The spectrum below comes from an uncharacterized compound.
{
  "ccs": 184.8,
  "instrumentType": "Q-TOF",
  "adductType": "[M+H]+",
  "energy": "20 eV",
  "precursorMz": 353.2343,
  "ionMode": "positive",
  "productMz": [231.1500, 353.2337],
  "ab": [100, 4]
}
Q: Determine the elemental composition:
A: C21H28N4O
Q: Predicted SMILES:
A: c1ccnc(CN(C)C2CCCN(Cc3ccc(C(N)=O)cc3)CC2)c1
